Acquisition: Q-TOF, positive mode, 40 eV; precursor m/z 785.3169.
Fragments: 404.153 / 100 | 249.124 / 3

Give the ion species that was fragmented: [2M+Na]+. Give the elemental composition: C20H23N5OS. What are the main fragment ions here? 404.153 C20H23N5NaOS+.
